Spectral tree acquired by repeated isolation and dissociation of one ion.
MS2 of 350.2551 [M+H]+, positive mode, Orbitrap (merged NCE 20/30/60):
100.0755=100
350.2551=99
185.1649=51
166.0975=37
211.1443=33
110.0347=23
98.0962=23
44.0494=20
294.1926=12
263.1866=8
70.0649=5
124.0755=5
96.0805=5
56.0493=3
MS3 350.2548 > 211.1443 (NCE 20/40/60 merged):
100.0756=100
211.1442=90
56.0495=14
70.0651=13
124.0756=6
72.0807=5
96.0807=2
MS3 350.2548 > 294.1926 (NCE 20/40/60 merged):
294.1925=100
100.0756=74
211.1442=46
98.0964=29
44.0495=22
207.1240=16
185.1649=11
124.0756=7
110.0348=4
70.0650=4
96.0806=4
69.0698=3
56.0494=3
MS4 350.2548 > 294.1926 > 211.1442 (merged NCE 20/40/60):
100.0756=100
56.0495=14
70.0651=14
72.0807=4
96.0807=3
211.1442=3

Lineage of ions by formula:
C18H32N5O2+ -(C7H13N3)-> C11H19N2O2+
C18H32N5O2+ -(C4H8)-> C14H24N5O2+ -(C3H5N3)-> C11H19N2O2+
Q: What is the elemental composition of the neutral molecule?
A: C18H31N5O2
Q: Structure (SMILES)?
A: CC(C)(C)n1cc(NC(=O)N2CCCC(CN3CCOCC3)C2)cn1
